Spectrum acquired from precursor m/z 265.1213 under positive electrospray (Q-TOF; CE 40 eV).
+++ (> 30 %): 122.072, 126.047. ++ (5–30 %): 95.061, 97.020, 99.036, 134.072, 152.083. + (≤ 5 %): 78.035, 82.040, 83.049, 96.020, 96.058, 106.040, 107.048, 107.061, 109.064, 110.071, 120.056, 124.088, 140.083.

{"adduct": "[M+H]+", "neutral_mass": "264.1135", "precursor_ion": "C11H14FN6O+", "fragments": "152.083 C7H10N3O+; 140.083 C6H10N3O+; 126.047 C5H5FN3+; 99.036 C4H4FN2+; 97.020 C4H2FN2+", "formula": "C11H13FN6O", "rdbe": "8", "groups": "pyrimidine, aryl fluoride", "smiles": "Fc1cnc(NCC2CCOC2c2ncn[nH]2)nc1", "name": "5-fluoro-N-{[(2S,3S)-2-(1H-1,2,4-triazol-5-yl)oxolan-3-yl]methyl}pyrimidin-2-amine"}
